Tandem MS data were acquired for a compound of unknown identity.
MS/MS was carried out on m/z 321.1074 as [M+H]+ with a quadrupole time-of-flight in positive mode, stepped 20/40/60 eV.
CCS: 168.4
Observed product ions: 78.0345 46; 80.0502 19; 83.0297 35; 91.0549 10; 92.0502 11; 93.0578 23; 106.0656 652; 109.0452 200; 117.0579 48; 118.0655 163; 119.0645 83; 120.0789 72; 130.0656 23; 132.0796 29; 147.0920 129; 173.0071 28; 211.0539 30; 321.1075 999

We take [M+H]+, so the intact neutral weighs 321.1074 - 1.0073 = 320.1001 Da.
Candidate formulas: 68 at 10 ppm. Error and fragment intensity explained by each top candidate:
C9H17FN8S2 -0.1 ppm, 100%
C13H18F2N2O3S -1.6 ppm, 100%
C16H17FN2O2S +2.0 ppm, 100%
C11H18ClFN6S +4.7 ppm, 100%
Coverage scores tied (C16H17FN2O2S, C9H17FN8S2); formula set to C16H17FN2O2S (+2.0 ppm, RDBE 9).
Fragment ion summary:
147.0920 C9H11N2+, loss of C7H7FO2S
120.0789 C8H10N+, loss of C8H8FNO2S
118.0655 C8H8N+, loss of C8H10FNO2S
109.0452 C7H6F+, loss of C9H12N2O2S; fluorobenzyl
106.0656 C7H8N+, loss of C9H10FNO2S
Taken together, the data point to 2-[1-(4-fluoro-2-methylbenzenesulfonyl)pyrrolidin-3-yl]pyridine (C16H17FN2O2S; c1ccc(C2CCN(S(=O)(=O)c3ccc(F)cc3C)C2)nc1).
Similar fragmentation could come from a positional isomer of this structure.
